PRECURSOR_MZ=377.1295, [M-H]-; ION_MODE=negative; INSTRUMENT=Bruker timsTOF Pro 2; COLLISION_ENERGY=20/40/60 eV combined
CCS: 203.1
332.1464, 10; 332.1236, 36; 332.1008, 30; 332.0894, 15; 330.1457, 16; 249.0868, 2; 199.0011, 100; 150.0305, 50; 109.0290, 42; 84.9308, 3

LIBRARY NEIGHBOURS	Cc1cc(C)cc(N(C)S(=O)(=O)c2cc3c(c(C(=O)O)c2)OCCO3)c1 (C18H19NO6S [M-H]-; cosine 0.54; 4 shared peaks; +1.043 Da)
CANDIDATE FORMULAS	C25H18N2O2 (-0.1 ppm), C17H22N4O4S (+1.6 ppm), C22H19FN2O3 (-3.2 ppm), C11H23N8O3PS (+4.3 ppm); 122 CHNOPSFCl formulas within 10 ppm
FORMULA	C17H22N4O4S
FRAGMENTS	109.0290 C6H5O2-
SMILES	CCN1CCN(S(=O)(=O)c2cccc3c2OCCO3)CC1c1ncc[nH]1
NAME	4-(2,3-dihydro-1,4-benzodioxine-5-sulfonyl)-1-ethyl-2-(1H-imidazol-2-yl)piperazine
